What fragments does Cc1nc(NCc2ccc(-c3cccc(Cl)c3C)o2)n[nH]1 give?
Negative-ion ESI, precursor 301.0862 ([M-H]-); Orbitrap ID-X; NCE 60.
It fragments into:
96.0434 81
97.0512 100
123.0669 48
125.0158 19
